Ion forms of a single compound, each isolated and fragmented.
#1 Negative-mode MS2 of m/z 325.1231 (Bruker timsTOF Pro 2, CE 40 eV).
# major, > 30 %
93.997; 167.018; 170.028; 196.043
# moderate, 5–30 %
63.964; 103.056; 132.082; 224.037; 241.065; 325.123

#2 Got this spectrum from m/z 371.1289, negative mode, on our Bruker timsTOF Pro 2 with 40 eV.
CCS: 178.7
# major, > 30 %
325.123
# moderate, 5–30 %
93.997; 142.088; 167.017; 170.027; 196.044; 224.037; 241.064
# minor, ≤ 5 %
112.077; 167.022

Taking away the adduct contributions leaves 326.1304 from 325.1231 as [M-H]-; 326.1307 from 371.1289 as [M+HCOO]-.
FORMULA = C15H22N2O4S
FRAGMENTS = from the [M-H]- precursor, 196.043 C9H10NO2S-, 170.028 C7H8NO2S-, 167.018 C8H7O2S-, 132.082 C9H10N-, 93.997 CH4NO2S-
SMILES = CNS(=O)(=O)c1ccc(CCC(=O)NCC2CCOC2)cc1
NAME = 3-[4-(methylsulfamoyl)phenyl]-N-[(oxolan-3-yl)methyl]propanamide
